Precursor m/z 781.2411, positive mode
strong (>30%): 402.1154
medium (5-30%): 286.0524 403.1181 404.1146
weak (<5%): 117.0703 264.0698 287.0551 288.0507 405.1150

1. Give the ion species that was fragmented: [2M+Na]+
2. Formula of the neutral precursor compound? C19H22FNO4S
3. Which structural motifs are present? alcohol, methoxy, sulfonamide, benzene ring, aryl fluoride
4. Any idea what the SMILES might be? COc1ccc(S(=O)(=O)N(CCO)C2CCc3ccccc32)c(C)c1F
5. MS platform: Bruker timsTOF Pro 2
6. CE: 20/40/60 eV combined
7. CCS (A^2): 278.5
